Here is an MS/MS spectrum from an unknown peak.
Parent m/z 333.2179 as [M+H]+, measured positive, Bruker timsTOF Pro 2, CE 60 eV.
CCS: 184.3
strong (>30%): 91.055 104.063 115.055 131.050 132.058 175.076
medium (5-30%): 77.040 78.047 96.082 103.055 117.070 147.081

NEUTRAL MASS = 332.2100
PRECURSOR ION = C19H29N2O3+
FRAGMENTS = 175.076 C11H11O2+, 132.058 C9H8O+, 131.050 C9H7O+, 117.070 C9H9+, 115.055 C9H7+, 104.063 C8H8+, 103.055 C8H7+, 91.055 C7H7+
DIAGNOSTIC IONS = 91.055 = benzyl/tropylium; 77.040 = phenyl
FORMULA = C19H28N2O3
RDBE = 7
GROUPS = amide; methoxy; tertiary amine; benzene ring; pyrrolidine
SMILES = COc1ccc(C(=O)N(C)CC2CC(OC)CN2C)cc1C1CC1
